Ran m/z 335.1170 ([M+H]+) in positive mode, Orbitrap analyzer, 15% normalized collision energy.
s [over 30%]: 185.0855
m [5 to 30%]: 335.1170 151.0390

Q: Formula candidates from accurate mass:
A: C15H18N4O3S (-0.7 ppm), C12H24F2O4S2 (+3.9 ppm), C12H19FN4O4S (-4.1 ppm), C15H21ClF2N2S (+4.5 ppm); 40 CHNOPSFCl formulas within 5 ppm
Q: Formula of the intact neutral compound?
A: C15H18N4O3S
Q: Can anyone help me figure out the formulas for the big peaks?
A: 185.0855 C7H13N4S+; 151.0390 C8H7O3+
Q: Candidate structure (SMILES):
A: C1CN(c2nnc(C)s2)CCN1C(=O)c1ccc(OC)cc1O
